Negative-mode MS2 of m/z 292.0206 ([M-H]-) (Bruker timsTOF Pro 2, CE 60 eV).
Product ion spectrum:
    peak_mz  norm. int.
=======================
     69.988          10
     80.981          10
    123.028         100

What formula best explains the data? C14H12ClNO2S
What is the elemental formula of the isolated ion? C14H11ClNO2S-
Fragment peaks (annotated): 123.028 C7H7S-; 80.981 C4HS-
Unsaturation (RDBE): 9
Detected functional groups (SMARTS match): amide; phenol; benzene ring; thiophene; aryl chloride
Assigned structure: c1cc(NC(=O)c2cc3c(s2)CCC3)cc(Cl)c1O
